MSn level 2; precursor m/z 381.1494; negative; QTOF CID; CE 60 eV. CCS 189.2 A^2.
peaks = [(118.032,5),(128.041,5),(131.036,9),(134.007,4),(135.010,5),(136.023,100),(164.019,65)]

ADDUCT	[M+HCOO]-
FORMULA	C17H24N2O3S
SMILES	CC(C)C(C)(O)CNC(=O)CCN1C(=O)CSc2ccccc21
